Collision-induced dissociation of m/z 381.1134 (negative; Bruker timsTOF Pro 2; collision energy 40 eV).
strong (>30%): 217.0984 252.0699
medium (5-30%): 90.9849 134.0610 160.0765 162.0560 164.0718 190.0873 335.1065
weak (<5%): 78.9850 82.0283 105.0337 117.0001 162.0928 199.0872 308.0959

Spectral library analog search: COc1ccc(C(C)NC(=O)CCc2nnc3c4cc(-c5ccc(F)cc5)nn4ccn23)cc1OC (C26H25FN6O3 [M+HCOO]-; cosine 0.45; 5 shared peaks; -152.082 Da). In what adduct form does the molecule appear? [M+HCOO]-. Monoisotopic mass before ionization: 336.1144. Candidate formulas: C11H23F3N2O2S2 (-0.3 ppm), C16H20N2O4S (+2.4 ppm), C13H18F2N2O6 (+5.7 ppm); 79 CHNOPSFCl formulas within 10 ppm. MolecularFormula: C16H20N2O4S. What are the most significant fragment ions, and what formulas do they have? 335.1065 C16H19N2O4S-, 252.0699 C12H14NO3S-, 217.0984 C12H13N2O2-, 160.0765 C10H10NO-, 134.0610 C8H8NO-. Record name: N4-cyclopropyl-N1-(1,1-dioxo-1lambda6-thiolan-3-yl)-N1-methylbenzene-1,4-dicarboxamide. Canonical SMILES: CN(C(=O)c1ccc(C(=O)NC2CC2)cc1)C1CCS(=O)(=O)C1.
